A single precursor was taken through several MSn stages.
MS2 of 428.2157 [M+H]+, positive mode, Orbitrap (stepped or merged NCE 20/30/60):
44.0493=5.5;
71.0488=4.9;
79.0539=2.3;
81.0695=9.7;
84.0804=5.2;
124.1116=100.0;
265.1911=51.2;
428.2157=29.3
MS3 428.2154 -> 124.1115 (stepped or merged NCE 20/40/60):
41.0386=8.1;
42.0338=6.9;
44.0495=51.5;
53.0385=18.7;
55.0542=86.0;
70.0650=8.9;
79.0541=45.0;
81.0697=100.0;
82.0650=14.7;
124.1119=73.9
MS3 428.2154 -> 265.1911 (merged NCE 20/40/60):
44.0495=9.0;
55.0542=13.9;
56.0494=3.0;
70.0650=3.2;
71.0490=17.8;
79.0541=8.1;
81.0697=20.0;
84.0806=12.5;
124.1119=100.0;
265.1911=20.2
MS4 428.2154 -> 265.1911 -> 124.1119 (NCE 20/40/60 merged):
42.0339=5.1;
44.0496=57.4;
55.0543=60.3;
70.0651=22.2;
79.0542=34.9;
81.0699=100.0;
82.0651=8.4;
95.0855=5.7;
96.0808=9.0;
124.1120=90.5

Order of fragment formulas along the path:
C21H29F3N3O3+ -(C13H15F3N2O3)-> C8H14N+
C21H29F3N3O3+ -(C6H4F3NO)-> C15H25N2O2+ -(C7H11NO2)-> C8H14N+
1. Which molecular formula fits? C21H28F3N3O3
2. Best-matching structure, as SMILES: O=C(C1CCCO1)N1CCC(N2CCC(Oc3ccc(C(F)(F)F)cn3)CC2)CC1
